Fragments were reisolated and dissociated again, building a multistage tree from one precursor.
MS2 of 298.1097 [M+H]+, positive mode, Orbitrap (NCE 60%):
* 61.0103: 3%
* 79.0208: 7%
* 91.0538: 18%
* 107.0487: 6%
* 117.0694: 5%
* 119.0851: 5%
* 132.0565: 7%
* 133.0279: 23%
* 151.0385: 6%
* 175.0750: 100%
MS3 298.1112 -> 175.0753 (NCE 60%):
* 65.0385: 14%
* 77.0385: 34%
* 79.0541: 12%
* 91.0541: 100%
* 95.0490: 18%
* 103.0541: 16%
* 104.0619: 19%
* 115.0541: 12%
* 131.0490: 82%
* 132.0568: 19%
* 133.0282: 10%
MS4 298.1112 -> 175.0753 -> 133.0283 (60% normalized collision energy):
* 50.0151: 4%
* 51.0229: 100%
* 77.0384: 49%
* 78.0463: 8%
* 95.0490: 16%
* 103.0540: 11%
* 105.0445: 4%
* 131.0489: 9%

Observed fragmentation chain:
C14H20NO4S+ -(C3H9NO2S)-> C11H11O2+ -(C3H6)-> C8H5O2+
formula: C14H19NO4S
smiles: CC(C)S(=O)(=O)NC(=O)c1ccc2c(c1)C(C)(C)CO2
